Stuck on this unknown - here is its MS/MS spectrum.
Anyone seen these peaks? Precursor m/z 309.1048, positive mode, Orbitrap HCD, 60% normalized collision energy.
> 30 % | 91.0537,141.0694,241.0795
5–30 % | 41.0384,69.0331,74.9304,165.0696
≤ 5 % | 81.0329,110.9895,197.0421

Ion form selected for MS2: [M+H]+
Composition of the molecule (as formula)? C18H16N2OS
Structure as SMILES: O=C(Nc1ncc(Cc2cccc3ccccc23)s1)C1CC1
